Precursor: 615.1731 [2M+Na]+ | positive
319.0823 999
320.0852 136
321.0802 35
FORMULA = C14H17ClN2O3
PRECURSOR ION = C28H34Cl2N4NaO6+
INSTRUMENT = Bruker timsTOF Pro 2
COLLISION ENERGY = 20 eV
CCS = 227.0
